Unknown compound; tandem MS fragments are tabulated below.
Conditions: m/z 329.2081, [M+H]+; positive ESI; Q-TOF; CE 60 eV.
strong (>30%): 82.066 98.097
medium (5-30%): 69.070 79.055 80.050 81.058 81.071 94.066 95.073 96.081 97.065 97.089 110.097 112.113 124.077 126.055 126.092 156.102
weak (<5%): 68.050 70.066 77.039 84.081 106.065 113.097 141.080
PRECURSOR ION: C16H29N2O5+
FORMULA: C16H28N2O5
GROUPS: ester; methoxy; urea; pyrrolidine
SMILES: C1C(C)C(C)(C(=O)OC)CN1C(=O)NCC1(OC)CCOCC1
